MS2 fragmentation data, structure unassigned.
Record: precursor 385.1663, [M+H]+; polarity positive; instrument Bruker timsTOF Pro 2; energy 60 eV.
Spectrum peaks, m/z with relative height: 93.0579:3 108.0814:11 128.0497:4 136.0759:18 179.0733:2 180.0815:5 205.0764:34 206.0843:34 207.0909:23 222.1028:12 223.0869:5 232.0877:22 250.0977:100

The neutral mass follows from [M+H]+ as 385.1663 - 1.0073 = 384.1590 Da.
10 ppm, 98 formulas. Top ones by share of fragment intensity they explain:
C23H20N4O2 +1.0 ppm, 86%
C20H21FN4O3 -1.9 ppm, 86%
C13H18F2N10O2 +2.1 ppm, 86%
C11H23F2N8O3P -2.2 ppm, 77%
C13H21FN10OS -3.7 ppm, 86%
Result: C23H20N4O2 (+1.0 ppm, RDBE 16). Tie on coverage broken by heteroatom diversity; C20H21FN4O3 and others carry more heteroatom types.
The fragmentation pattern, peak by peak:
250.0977 C15H12N3O+, loss of C8H9NO
232.0877 C15H10N3+, loss of C8H11NO2
207.0909 C14H11N2+, loss of C9H10N2O2
206.0843 C14H10N2+, loss of C9H11N2O2
205.0764 C14H9N2+, loss of C9H12N2O2
Parts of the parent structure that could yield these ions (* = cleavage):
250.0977 *NC(=O)c1cc(-c2ccncc2)nc2ccccc12
207.0909 *c1cc(-c2ccncc2)nc2ccccc12
206.0843 *c1cc(-c2ccncc2)nc2ccccc12
205.0764 *c1cc(-c2ccncc2)nc2ccccc12
All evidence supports C23H20N4O2 with the connectivity Cc1cc(C)c(CNC(=O)c2cc(-c3ccncc3)nc3ccccc23)c(=O)[nH]1.
